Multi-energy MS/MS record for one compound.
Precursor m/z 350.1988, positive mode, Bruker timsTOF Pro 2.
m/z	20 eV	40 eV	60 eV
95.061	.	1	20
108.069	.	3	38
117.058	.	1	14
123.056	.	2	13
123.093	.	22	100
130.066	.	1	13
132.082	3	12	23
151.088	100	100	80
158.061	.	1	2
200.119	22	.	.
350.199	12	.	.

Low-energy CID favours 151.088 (C8H11N2O+), whereas high-energy CID favours 123.093 (C7H11N2+).
Adduct	[M+H]+
Formula	C20H23N5O
Smiles	CCc1cc(CC(=O)N2CC(n3cccn3)Cc3ccccc32)n(C)n1
Name	2-(3-ethyl-1-methyl-1H-pyrazol-5-yl)-1-[3-(1H-pyrazol-1-yl)-1,2,3,4-tetrahydroquinolin-1-yl]ethan-1-one
